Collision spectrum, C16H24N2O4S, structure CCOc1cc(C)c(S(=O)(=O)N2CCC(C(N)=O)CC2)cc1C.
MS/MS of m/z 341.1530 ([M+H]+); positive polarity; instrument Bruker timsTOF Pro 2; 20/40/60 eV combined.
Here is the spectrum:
**over 30%** 324.1275; 296.1320; 213.0586; 121.0654
**5 to 30%** 341.1535; 191.0492; 165.0917; 149.0970; 137.0603; 93.0705; 91.0547; 77.0393
